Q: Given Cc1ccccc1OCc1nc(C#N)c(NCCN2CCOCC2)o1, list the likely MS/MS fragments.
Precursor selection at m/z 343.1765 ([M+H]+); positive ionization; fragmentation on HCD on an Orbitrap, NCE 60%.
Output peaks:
[42.0337,3] <C2H4N+>
[56.0492,5] <C3H6N+>
[57.0570,5] <C3H7N+>
[70.0648,18] <C4H8N+>
[84.0804,6] <C5H10N+>
[86.0596,6] <C4H8NO+>
[87.0675,18]
[91.0539,12] <C7H7+>
[93.0695,3] <C7H9+>
[100.0753,100] <C5H10NO+>
[105.0695,3] <C8H9+>
[109.0645,3] <C7H9O+>
[114.0910,43] <C6H12NO+>
[121.0644,6] <C8H9O+>
[157.0970,18]
[158.0599,4] <C10H8NO+>
